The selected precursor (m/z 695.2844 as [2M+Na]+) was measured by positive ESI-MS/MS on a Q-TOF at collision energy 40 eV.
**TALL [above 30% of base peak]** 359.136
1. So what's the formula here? C20H20N2O3
2. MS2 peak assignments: 359.136 C20H20N2NaO3+
